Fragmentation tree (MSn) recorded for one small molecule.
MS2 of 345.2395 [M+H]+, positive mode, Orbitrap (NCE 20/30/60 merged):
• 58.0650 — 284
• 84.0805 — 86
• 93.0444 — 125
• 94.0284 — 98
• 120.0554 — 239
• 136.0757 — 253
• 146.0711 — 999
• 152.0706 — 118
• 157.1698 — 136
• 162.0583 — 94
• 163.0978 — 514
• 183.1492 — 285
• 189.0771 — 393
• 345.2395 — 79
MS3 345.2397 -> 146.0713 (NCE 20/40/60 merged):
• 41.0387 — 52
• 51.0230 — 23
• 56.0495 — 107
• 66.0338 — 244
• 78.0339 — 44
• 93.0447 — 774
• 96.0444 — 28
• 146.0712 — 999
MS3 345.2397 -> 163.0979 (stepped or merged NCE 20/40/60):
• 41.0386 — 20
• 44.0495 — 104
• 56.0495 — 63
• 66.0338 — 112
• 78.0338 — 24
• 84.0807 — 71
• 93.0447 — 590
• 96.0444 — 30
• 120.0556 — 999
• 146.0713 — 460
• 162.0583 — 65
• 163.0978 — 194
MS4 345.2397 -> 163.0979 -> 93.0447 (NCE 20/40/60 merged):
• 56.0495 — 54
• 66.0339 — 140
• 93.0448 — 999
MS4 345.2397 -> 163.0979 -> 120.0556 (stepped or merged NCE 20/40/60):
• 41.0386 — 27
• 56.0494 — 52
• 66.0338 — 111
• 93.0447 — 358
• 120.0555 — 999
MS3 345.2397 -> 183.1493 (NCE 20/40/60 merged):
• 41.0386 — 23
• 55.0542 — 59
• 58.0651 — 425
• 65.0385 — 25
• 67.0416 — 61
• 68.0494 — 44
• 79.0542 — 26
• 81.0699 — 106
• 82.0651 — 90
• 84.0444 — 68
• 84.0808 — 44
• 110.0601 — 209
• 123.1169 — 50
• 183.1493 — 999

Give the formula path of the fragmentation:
C18H29N6O+ -(C10H21N3O)-> C8H8N3+
C18H29N6O+ -(C10H18N2O)-> C8H11N4+ -(C3H6N2)-> C5H5N2+
C18H29N6O+ -(C10H18N2O)-> C8H11N4+ -(C2H5N)-> C6H6N3+
C18H29N6O+ -(C8H10N4)-> C10H19N2O+
What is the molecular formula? C18H28N6O. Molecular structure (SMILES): CC(NC(=O)NC1CC(C)(C)NC(C)(C)C1)c1nnc2ccccn12.
